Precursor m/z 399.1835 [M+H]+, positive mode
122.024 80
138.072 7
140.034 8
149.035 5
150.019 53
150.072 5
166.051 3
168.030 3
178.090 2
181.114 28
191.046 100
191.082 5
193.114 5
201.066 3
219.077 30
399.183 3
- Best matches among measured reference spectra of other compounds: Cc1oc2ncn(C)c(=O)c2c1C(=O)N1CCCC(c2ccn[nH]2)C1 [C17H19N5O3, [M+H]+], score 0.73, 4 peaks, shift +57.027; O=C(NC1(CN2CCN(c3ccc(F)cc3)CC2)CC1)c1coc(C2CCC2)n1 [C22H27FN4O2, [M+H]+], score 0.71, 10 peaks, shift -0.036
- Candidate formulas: C21H23FN4O3 (+2.0 ppm), C17H32Cl2N2O4 (+5.8 ppm), C13H31ClN8S2 (-9.9 ppm); 106 CHNOPSFCl formulas within 10 ppm
- Which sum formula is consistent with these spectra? C21H23FN4O3
- PRECURSOR_FORMULA: C21H24FN4O3+
- SMILES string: O=C(O)c1ccc(C(=O)NC2(CN3CCN(c4ccc(F)cc4)CC3)CC2)nc1
- MS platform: Bruker timsTOF Pro 2
- CE: 40 eV
- Collision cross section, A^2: 203.3
